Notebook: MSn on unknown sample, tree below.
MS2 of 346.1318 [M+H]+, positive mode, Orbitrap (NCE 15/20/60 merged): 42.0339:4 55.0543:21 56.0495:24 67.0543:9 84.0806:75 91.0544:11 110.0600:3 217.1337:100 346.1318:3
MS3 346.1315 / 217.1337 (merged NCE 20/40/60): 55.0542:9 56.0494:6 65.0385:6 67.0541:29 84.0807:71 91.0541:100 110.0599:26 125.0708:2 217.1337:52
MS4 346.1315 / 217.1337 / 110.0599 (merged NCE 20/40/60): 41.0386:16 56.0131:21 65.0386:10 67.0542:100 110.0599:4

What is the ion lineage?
C18H21ClN3O2+, minus C5H4ClNO gives C13H17N2O+, minus C7H9N gives C6H8NO+
What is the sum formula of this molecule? C18H20ClN3O2
Enter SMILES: c1cccc(CNC(=O)N2CCC(Oc3ncccc3Cl)CC2)c1
